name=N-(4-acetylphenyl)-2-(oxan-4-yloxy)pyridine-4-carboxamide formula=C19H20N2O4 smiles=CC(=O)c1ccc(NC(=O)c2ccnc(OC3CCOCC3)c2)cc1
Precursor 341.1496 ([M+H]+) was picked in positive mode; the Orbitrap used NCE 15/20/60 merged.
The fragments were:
strong (>30%): 257.0920
medium (5-30%): 215.0815 187.0865 122.0233 85.0645 67.0540 43.0178
weak (<5%): 94.0284 57.0697 55.0541
